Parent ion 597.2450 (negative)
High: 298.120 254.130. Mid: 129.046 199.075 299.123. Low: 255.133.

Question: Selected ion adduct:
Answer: [2M-H]-
Question: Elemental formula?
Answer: C16H17N3O3
Question: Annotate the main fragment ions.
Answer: 298.120 C16H16N3O3-, 254.130 C15H16N3O-, 129.046 C8H5N2-
Question: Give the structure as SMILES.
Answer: CC1CCC(C(=O)O)CN1C(=O)c1ccc2nccnc2c1
Question: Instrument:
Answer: Bruker timsTOF Pro 2
Question: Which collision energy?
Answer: 20/40/60 eV combined
Question: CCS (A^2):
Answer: 230.8
